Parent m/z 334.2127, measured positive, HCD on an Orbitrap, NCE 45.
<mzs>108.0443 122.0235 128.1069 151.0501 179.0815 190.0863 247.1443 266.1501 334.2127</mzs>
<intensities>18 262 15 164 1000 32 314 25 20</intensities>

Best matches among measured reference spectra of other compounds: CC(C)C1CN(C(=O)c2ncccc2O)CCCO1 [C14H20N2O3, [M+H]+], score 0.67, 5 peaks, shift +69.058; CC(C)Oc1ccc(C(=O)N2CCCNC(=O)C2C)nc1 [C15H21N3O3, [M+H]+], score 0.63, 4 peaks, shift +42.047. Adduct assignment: [M+H]+. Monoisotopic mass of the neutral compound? 333.2052. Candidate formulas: C18H27N3O3 (+0.5 ppm), C16H29F2N3S (+1.2 ppm), C11H27N9OS (-1.5 ppm), C12H28N7O2P (+3.6 ppm), C17H32ClNO3 (-4.9 ppm); 9 CHNOPSFCl formulas within 5 ppm. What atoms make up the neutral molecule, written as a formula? C18H27N3O3. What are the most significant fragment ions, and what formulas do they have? 247.1443 C14H19N2O2+, 190.0863 C11H12NO2+, 179.0815 C9H11N2O2+, 151.0501 C7H7N2O2+, 122.0235 C6H4NO2+. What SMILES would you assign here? O=C(NCCCN1CCOCC1)c1ccnc(OC2CCCC2)c1.
